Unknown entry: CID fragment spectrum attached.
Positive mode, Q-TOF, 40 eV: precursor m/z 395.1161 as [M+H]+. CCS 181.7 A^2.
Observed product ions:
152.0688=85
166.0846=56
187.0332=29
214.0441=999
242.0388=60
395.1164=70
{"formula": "C18H17F3N4OS", "smiles": "O=C(Cn1c(-c2cscn2)nc2ccccc21)N1CCCC(C(F)(F)F)C1"}
